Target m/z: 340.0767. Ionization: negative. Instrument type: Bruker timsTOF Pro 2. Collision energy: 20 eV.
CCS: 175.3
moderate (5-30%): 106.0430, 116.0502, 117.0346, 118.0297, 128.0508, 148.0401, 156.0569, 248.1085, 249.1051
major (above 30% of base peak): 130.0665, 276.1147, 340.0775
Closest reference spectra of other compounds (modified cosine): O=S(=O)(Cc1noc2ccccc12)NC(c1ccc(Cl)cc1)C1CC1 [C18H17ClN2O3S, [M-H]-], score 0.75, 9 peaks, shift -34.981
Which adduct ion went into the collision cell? [M-H]-
Monoisotopic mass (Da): 341.0834
What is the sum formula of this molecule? C17H15N3O3S
Calc. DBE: 12
Which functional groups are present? nitrile, sulfonamide, benzene ring
Structural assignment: CC(NS(=O)(=O)Cc1noc2ccccc12)c1ccc(C#N)cc1
Known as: 1-(1,2-benzoxazol-3-yl)-N-[1-(4-cyanophenyl)ethyl]methanesulfonamide
